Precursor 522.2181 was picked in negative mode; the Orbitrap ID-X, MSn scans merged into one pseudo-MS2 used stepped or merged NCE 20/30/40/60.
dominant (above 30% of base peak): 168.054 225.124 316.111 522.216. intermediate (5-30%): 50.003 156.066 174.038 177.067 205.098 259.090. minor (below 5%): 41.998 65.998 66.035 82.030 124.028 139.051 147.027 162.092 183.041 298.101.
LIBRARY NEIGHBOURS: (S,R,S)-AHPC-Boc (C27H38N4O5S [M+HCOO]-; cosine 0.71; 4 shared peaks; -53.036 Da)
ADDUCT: [M-H]-
CANDIDATE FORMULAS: C27H33N5O4S (+0.1 ppm), C20H38F4N3O4PS (-0.6 ppm), C21H35F2N5O6S (-4.3 ppm), C25H30FN9OS (-4.6 ppm); 152 CHNOPSFCl formulas within 5 ppm
FORMULA: C27H33N5O4S
RDBE: 14
SMILES: C1CC1(C#N)C(=O)NC(C(=O)N1CC(O)CC1C(=O)NCc1ccc(-c2scnc2C)cc1)C(C)(C)C
